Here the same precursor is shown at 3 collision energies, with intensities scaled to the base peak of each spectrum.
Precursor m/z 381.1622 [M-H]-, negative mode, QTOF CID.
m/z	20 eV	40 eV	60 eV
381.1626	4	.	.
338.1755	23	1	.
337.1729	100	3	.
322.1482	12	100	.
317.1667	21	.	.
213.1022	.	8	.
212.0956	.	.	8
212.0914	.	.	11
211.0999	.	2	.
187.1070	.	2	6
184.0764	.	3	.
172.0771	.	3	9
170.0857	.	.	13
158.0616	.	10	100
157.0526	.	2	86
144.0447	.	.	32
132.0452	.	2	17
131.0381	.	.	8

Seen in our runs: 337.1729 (C21H22FN2O-) tops the low-energy scan, 158.0616 (C10H8NO-) tops the high-energy scan.
Which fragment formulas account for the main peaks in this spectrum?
337.1729 C21H22FN2O-; 158.0616 C10H8NO-; 157.0526 C10H7NO-; 144.0447 C9H6NO-; 132.0452 C8H6NO-
Elemental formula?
C22H23FN2O3
SMILES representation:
COc1ccc2[nH]cc(C3CCN(C(C(=O)O)c4ccc(F)cc4)CC3)c2c1
